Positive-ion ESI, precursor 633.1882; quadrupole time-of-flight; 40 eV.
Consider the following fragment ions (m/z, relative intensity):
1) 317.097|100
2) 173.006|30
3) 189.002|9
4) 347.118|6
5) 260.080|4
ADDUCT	[2M+H]+
FORMULA	C13H17FN2O4S
GROUPS	lactam; methoxy; sulfonamide; benzene ring; aryl fluoride
NAME	N-(4,4-dimethyl-2-oxopyrrolidin-3-yl)-3-fluoro-4-methoxybenzene-1-sulfonamide
SMILES	COc1ccc(S(=O)(=O)NC2C(=O)NCC2(C)C)cc1F
